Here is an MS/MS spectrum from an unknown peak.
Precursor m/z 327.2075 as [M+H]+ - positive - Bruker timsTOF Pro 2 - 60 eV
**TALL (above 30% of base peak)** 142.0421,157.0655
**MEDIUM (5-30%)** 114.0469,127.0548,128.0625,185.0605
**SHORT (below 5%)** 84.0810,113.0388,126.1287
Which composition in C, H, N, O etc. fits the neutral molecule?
C20H26N2O2
What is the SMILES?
COc1ccc2cc(C(=O)NC3CCN(C(C)C)CC3)ccc2c1
